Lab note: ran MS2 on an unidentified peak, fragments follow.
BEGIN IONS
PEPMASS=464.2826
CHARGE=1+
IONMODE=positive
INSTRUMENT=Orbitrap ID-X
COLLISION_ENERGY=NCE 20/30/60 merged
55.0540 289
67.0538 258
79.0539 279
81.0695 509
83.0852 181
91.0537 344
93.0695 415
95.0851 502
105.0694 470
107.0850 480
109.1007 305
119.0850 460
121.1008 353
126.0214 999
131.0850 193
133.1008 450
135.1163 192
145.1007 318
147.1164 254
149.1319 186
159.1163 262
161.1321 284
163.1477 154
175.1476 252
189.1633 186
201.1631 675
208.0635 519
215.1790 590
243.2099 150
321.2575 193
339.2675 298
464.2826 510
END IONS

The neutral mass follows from [M+H-2H2O]+ as 464.2826 + 35.0139 = 499.2965 Da.
Taking C26H45NO6S from the 52 candidates at 5 ppm (-0.6 ppm error, RDBE 5).
Which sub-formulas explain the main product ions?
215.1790 C16H23+, loss of C10H19NO4S
208.0635 C7H14NO4S+, loss of C19H28
201.1631 C15H21+, loss of C11H21NO4S
126.0214 C2H8NO3S+, loss of C24H34O
81.0695 C6H9+, loss of C20H33NO4S
NP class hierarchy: Terpenoids; Steroids; Cholane steroids
Has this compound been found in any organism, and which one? Homo sapiens
Correct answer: CC(CCC(=O)NCCS(=O)(=O)O)C1CCC2C3C(O)CC4CC(O)CCC4(C)C3CCC12C with formula C26H45NO6S
